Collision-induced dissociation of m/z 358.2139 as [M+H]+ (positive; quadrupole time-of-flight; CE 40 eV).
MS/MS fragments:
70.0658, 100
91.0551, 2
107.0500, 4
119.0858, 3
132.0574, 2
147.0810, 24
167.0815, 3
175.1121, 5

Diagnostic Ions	91.0551 = benzyl/tropylium, 70.0658 = pyrrolinium (proline/pyrrolidine immonium)
Formula	C20H27N3O3
Rdbe	9
Smiles	CCOc1ccc(C2CCCN2C(=O)NCc2cc(C(C)C)no2)cc1
